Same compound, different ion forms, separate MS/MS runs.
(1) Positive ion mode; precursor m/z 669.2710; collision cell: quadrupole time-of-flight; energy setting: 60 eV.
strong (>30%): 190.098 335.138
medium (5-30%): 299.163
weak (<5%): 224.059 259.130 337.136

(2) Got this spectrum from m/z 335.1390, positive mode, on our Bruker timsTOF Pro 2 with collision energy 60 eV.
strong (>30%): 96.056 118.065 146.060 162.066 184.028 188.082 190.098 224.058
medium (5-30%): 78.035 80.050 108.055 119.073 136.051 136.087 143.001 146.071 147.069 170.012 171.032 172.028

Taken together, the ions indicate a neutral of 334.1319 from 669.2710 as [2M+H]+, 334.1317 from 335.1390 as [M+H]+.
- What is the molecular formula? C15H19ClN6O
- Product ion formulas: from the [M+H]+ precursor, 224.058 C10H11ClN3O+; 190.098 C10H12N3O+; 188.082 C10H10N3O+; 162.066 C8H8N3O+; 96.056 C4H6N3+
- Write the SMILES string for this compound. C1CC1n1cnnc1C1CCN(c2cnn(C)c(=O)c2Cl)CC1
- Which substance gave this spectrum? 4-chloro-5-[4-(4-cyclopropyl-4H-1,2,4-triazol-3-yl)piperidin-1-yl]-2-methyl-2,3-dihydropyridazin-3-one
